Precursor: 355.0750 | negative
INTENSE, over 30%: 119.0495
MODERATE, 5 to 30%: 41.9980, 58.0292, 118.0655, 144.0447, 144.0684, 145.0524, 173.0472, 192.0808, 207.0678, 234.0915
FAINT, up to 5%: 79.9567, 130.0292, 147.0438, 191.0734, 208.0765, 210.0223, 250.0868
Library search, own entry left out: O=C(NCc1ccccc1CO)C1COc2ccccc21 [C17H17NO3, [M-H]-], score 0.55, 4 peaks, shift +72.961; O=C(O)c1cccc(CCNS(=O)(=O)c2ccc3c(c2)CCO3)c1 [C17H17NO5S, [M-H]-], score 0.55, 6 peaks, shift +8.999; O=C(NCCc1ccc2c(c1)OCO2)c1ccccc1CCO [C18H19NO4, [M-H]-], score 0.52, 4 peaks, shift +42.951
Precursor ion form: [M-H]-
Suggest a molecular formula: C18H16N2O4S
Identify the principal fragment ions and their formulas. 192.0808 C14H10N-, 145.0524 C9H7NO-, 118.0655 C8H8N-
functional_groups: amide; sulfonamide; benzene ring
Please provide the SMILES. CC(=O)NS(=O)(=O)c1ccc(-c2c(-c3ccccc3)noc2C)cc1
Instrument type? Orbitrap ID-X
Collision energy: NCE 60
